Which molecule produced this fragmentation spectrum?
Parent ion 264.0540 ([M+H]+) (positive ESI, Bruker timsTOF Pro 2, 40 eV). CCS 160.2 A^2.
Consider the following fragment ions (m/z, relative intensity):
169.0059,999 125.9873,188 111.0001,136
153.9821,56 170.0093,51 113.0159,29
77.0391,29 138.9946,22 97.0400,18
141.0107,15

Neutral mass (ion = [M+H]+): 264.0540 - 1.0073 = 263.0467 Da.
Elemental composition C12H10ClN3O2 (+2.2 ppm, RDBE 9), picked from 32 formulas within 10 ppm.
The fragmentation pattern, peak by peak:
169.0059 C8H6ClO2+, loss of C4H5N3
111.0001 C6H4Cl+, loss of C6H7N3O2
On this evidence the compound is 4-chloro-2-methoxy-N-(pyrazin-2-yl)benzamide (C12H10ClN3O2), SMILES COc1cc(Cl)ccc1C(=O)Nc1cnccn1.
